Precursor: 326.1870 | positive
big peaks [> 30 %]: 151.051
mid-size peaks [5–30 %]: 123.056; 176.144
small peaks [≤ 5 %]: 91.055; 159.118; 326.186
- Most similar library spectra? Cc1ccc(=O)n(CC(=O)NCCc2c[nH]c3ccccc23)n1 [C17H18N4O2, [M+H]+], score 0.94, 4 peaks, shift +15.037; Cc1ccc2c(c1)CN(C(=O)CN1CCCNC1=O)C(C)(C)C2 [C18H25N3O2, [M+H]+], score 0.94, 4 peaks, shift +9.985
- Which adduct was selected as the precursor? [M+H]+
- Based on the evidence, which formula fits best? C19H23N3O2
- Main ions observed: 176.144 C12H18N+, 151.051 C7H7N2O2+, 123.056 C6H7N2O+
- Candidate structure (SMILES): Cc1ccc(=O)n(CC(=O)NCC2(Cc3ccccc3)CCC2)n1
- Which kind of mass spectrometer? Bruker timsTOF Pro 2
- CE: 20 eV
- CCS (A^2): 174.8
